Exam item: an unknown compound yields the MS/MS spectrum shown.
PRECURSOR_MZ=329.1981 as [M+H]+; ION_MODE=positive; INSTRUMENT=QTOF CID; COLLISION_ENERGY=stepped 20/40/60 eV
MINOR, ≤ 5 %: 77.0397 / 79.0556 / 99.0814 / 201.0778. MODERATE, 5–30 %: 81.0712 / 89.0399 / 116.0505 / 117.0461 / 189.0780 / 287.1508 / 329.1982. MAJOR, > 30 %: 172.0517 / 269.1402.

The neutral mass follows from [M+H]+ as 329.1981 - 1.0073 = 328.1908 Da.
How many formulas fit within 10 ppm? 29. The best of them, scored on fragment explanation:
C16H29N2O3P -2.3 ppm, 61%
C18H24N4O2 +2.7 ppm, 100%
C13H25ClN8 +5.3 ppm, 67%
C11H29FN6S2 +8.9 ppm, 76%
m/z 99.0814 cannot arise from C11H29FN6S2, but from C18H24N4O2 it is readily C6H11O+.
Final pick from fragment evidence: C18H24N4O2, at +2.7 ppm, RDBE 9.
Main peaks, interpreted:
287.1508 C15H19N4O2+, loss of propene (C3H6)
269.1402 C15H17N4O+, loss of C3H8O
189.0780 C9H9N4O+, loss of C9H16O
172.0517 C9H6N3O+, loss of C9H19NO
81.0712 C6H9+, loss of C12H16N4O2
79.0556 C6H7+, loss of C12H18N4O2
Pieces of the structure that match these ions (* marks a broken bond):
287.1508 *OC1CC(NC(=O)c2cnn(-c3ccccc3)n2)C1(C)C
269.1402 *C1CC(NC(=O)c2cnn(-c3ccccc3)n2)C1(C)C
189.0780 *NC(=O)c1cnn(-c2ccccc2)n1
172.0517 *C(=O)c1cnn(-c2ccccc2)n1
Pretty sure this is CC(C)OC1CC(NC(=O)c2cnn(-c3ccccc3)n2)C1(C)C - formula checks out as C18H24N4O2.
